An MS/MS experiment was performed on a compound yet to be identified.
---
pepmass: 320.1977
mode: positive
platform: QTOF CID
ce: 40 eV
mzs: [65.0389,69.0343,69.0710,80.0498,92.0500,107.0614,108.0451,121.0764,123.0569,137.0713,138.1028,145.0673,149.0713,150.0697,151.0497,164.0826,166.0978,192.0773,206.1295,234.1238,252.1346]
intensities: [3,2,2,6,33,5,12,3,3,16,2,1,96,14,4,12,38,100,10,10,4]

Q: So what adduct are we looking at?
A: [M+H]+
Q: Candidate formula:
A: C17H25N3O3
Q: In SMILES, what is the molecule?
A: CCC(OC1CCCC1)C(=O)N1CCc2c(ncn(C)c2=O)C1
Q: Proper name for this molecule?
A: 7-[2-(cyclopentyloxy)butanoyl]-3-methyl-3H,4H,5H,6H,7H,8H-pyrido[3,4-d]pyrimidin-4-one
